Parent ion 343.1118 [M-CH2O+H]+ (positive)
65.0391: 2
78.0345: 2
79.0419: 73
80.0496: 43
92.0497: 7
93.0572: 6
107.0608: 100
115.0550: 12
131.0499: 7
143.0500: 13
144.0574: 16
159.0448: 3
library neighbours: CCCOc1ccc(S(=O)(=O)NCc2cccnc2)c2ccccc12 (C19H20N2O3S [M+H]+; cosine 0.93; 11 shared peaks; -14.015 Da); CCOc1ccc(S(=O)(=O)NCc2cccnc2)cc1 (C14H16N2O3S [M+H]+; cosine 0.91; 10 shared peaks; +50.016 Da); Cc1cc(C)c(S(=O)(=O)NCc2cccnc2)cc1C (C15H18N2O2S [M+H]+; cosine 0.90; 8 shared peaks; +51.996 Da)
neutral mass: 372.1161
formula: C15H25BrN4O2
fragments: 144.0574 C8H6N3+; 107.0608 C6H7N2+; 92.0497 C6H6N+
smiles: CCN(CC)CCC(CO)NC(=O)Nc1ccc(Br)c(C)n1
instrument: Bruker timsTOF Pro 2
collision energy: 60 eV
ccs: 191.2
